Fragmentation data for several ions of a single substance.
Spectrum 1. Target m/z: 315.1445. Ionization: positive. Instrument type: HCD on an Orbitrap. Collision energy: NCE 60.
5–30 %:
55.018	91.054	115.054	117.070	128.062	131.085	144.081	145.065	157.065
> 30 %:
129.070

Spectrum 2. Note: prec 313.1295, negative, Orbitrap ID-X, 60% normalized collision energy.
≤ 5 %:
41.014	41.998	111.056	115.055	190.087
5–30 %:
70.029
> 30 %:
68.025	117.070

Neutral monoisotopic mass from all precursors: 314.1372 from 315.1445 as [M+H]+, 314.1368 from 313.1295 as [M-H]-.
{"formula": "C16H18N4O3", "fragments": "from the [M+H]+ precursor, 157.065 C11H9O+; 145.065 C10H9O+; 129.070 C10H9+; 128.062 C10H8+; 91.054 C7H7+", "smiles": "O=C(O)C1CN(C(=O)CCn2ccnn2)CC1c1ccccc1", "name": "rac-(3R,4S)-4-phenyl-1-[3-(1H-1,2,3-triazol-1-yl)propanoyl]pyrrolidine-3-carboxylic acid"}
